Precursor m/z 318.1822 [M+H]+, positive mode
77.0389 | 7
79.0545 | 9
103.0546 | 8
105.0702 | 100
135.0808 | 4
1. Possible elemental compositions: C12H26F3N3OS (+0.2 ppm), C15H28NO4P (-2.1 ppm), C17H23N3O3 (+3.1 ppm), C17H23F4N (-5.5 ppm), C10H20FN9O2 (+8.0 ppm); 23 CHNOPSFCl formulas within 10 ppm
2. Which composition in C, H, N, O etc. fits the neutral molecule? C17H23N3O3
3. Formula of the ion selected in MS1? C17H24N3O3+
4. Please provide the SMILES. COCc1cccc(CNC2COCC2Oc2cnn(C)c2)c1
5. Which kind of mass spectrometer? Bruker timsTOF Pro 2
6. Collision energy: 40 eV
7. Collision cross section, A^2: 177.0
